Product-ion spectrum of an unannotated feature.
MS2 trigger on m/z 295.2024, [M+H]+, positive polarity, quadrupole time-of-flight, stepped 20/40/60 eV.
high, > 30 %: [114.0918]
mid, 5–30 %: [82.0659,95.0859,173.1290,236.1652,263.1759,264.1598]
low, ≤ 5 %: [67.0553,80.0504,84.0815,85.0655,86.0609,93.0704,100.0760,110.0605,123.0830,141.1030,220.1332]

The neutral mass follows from [M+H]+ as 295.2024 - 1.0073 = 294.1951 Da.
14 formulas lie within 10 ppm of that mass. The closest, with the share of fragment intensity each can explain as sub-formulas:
C16H26N2O3 +2.7 ppm, 97%
C10H27N6O2P +6.2 ppm, 97%
C9H23FN8O2 +7.9 ppm, 97%
Parsimony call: C16H26N2O3 (+2.7 ppm, RDBE 5) beats C10H27N6O2P, which covers the fragments equally but needs more heteroatom kinds.
Explained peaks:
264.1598 C15H22NO3+, loss of methylamine (CH5N)
263.1759 C15H23N2O2+, loss of methanol (CH4O)
236.1652 C14H22NO2+, loss of C2H5NO
173.1290 C8H17N2O2+, loss of C8H10O
114.0918 C6H12NO+, loss of C10H15NO2
95.0859 C7H11+, loss of C9H16N2O3
82.0659 C5H8N+, loss of C11H19NO3
Which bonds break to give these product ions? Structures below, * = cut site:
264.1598 *C(=O)C1(COC)CCCN1C(=O)CC1=CCCCC1
263.1759 *CC1(C(=O)NC)CCCN1C(=O)CC1=CCCCC1
236.1652 *C1(COC)CCCN1C(=O)CC1=CCCCC1
173.1290 *N1CCCC1(COC)C(=O)NC
Formula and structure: C16H26N2O3; CNC(=O)C1(COC)CCCN1C(=O)CC1=CCCCC1
